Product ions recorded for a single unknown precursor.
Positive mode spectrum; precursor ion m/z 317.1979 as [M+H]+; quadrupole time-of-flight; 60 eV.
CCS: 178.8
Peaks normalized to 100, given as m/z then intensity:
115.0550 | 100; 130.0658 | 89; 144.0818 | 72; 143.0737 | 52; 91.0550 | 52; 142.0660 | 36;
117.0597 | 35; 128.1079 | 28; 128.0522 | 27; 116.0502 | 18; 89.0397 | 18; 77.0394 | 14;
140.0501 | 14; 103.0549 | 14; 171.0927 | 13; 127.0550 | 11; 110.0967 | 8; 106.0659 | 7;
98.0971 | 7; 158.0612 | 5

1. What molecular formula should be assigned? C17H24N4O2
2. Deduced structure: C(c1cn(-c2ccccc2COC)nn1)N1CC(C)OC(C)C1
